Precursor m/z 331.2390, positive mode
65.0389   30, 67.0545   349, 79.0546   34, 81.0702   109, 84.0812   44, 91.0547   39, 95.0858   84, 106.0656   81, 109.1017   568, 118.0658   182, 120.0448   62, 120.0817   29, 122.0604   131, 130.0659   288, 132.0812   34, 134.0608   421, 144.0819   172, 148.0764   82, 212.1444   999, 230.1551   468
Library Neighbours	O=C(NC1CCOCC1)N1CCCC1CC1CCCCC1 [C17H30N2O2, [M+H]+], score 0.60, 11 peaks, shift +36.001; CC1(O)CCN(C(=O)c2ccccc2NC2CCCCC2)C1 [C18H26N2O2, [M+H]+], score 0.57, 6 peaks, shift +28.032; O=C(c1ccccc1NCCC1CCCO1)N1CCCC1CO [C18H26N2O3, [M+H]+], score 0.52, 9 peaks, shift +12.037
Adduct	[M+H]+
Candidate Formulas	C17H31FN2O3 (-0.4 ppm), C18H35O3P (-2.0 ppm), C20H30N2O2 (+3.0 ppm), C15H31ClN6 (+5.6 ppm), C17H31F5 (-8.7 ppm); 13 CHNOPSFCl formulas within 10 ppm
Formula	C20H30N2O2
Precursor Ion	C20H31N2O2+
Rdbe	7
Groups	amide; alcohol; aniline nitrogen; benzene ring; piperidine
Smiles	c1cccc(NCCCC2CCCC2)c1C(=O)N1CCCC(O)C1
Instrument	Bruker timsTOF Pro 2
Collision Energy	40 eV
Ccs	185.0
